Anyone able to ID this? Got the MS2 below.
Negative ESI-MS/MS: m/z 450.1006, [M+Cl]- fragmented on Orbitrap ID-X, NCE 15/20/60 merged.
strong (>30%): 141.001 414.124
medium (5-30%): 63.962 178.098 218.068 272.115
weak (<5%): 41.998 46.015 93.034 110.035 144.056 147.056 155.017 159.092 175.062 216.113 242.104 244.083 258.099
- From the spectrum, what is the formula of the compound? C19H21N5O4S
- Identify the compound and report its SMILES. CCC(CS(=O)(=O)c1ccccc1)NC(=O)c1cnn(-c2ccc(=O)[nH]n2)c1C
